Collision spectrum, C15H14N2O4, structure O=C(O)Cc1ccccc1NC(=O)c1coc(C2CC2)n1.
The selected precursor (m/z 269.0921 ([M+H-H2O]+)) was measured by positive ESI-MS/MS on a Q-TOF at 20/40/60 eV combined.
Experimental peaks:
80.051	8
128.049	4
136.040	100
146.060	6
154.049	5
241.098	2
CCS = 159.7
